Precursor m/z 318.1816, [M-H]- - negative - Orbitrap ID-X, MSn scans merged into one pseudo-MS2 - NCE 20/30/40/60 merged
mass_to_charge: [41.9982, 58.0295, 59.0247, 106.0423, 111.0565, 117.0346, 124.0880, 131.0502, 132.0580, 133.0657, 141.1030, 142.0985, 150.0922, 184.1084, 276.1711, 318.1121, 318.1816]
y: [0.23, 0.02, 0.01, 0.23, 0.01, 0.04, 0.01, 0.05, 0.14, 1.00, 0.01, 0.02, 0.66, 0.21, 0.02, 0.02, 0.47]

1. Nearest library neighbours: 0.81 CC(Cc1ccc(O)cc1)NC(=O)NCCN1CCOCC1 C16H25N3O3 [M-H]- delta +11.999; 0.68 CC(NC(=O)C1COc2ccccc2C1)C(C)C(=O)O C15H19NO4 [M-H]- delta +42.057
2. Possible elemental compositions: C15H27F2N3S (-1.6 ppm), C12H25F4N3O2 (+1.8 ppm), C17H25N3O3 (-2.2 ppm), C17H28ClF2N (+3.3 ppm), C10H25N9OS (-4.4 ppm); 8 CHNOPSFCl formulas within 5 ppm
3. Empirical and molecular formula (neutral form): C17H25N3O3
4. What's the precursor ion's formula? C17H24N3O3-
5. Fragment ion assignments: 184.1084 C8H14N3O2-, 150.0922 C9H12NO-, 133.0657 C9H9O-, 132.0580 C9H8O-, 131.0502 C9H7O-, 117.0346 C8H5O-, 106.0423 C7H6O-, 41.9982 CNO-
6. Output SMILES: C1(NC(=O)NC(C)Cc2ccc(O)cc2)CCN(C(C)=O)CC1
